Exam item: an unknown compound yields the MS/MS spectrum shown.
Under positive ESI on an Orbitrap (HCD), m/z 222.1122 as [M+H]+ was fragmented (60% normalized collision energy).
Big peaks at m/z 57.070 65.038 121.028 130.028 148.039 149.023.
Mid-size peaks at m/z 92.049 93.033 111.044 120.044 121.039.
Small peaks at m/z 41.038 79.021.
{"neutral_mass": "221.1052", "precursor_ion": "C12H16NO3+", "fragments": "149.023 C8H5O3+, 148.039 C8H6NO2+, 130.028 C8H4NO+, 121.028 C7H5O2+, 57.070 C4H9+", "diagnostic_ions": "57.070 = butyl cation", "formula": "C12H15NO3", "smiles": "CC(C)(C)NC(=O)c1ccccc1C(=O)O", "name": "2-(tert-butylcarbamoyl)benzoic acid"}
